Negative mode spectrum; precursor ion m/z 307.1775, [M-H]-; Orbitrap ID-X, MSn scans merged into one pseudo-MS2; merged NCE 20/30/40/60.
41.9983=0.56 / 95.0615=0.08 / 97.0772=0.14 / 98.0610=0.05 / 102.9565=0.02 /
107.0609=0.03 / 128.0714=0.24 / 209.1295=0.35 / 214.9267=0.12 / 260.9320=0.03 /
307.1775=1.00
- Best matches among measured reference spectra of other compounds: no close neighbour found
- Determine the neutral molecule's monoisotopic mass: 308.1848
- Composition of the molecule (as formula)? C15H24N4O3
- Assign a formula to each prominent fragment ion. 209.1295 C11H17N2O2-, 98.0610 C5H8NO-, 97.0772 C5H9N2-, 95.0615 C5H7N2-, 41.9983 CNO-
- Which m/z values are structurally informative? 41.9983 = cyanate
- Suggested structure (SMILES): CCNC(=O)N1CCCCC1c1nnc(C2CCOCC2)o1
